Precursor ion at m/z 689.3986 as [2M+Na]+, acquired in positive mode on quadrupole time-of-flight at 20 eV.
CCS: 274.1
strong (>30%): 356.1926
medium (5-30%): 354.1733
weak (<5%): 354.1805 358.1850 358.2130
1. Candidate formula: C18H27N3O3
